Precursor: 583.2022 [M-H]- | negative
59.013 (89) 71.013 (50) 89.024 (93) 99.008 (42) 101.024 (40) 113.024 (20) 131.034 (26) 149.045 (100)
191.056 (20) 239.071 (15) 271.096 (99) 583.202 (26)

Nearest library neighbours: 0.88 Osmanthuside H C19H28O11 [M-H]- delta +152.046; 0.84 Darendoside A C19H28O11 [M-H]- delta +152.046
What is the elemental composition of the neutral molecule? C27H36O14
Peak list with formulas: 271.096 C16H15O4-; 149.045 C5H9O5-; 89.024 C3H5O3-; 71.013 C3H3O2-; 59.013 C2H3O2-
What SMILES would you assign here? COc1c2c(cc3oc(C)cc(=O)c13)OC(C(C)(C)OC1OC(COC3OCC(O)(CO)C3O)C(O)C(O)C1O)C2
Instrument: Orbitrap ID-X
Energy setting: stepped or merged NCE 20/30/60
